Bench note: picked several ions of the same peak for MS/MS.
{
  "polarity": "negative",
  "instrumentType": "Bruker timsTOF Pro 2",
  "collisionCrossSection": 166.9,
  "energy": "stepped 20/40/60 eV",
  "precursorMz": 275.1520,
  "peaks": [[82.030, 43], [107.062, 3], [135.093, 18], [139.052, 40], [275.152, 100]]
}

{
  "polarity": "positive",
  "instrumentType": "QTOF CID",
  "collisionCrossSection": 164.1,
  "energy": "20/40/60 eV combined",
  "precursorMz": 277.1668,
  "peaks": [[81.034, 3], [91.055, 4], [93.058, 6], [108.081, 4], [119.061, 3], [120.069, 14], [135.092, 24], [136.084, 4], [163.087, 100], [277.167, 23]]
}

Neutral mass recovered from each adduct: 276.1593 from 275.1520 as [M-H]-; 276.1595 from 277.1668 as [M+H]+.
- Formula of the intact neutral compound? C14H20N4O2
- For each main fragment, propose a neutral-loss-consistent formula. from the [M-H]- precursor, 139.052 C6H7N2O2-; 135.093 C8H11N2-; 82.030 C4H4NO-
- What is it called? 4,6-diethyl-N-[(5-oxopyrrolidin-3-yl)methyl]pyrimidine-5-carboxamide
- Structure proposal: CCc1ncnc(CC)c1C(=O)NCC1CNC(=O)C1
